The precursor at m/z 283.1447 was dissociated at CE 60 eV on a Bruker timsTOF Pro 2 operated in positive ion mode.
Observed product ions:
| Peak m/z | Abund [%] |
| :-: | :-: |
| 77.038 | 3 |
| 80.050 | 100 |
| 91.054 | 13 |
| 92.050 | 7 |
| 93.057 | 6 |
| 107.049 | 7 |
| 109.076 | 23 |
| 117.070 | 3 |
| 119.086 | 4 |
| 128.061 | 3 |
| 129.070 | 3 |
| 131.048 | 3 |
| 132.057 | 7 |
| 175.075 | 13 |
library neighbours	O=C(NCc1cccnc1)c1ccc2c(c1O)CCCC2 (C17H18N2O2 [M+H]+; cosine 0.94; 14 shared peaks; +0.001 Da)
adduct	[M+H]+
candidate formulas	C10H18N8S (-0.3 ppm), C12H21F3N2S (-1.2 ppm), C17H18N2O2 (+2.1 ppm), C7H16F2N8O2 (+3.5 ppm); 23 CHNOPSFCl formulas within 10 ppm
formula	C17H18N2O2
precursor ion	C17H19N2O2+
groups	amide; phenol; benzene ring; pyridine
smiles	O=C(NCc1ccncc1)c1ccc2c(c1O)CCCC2
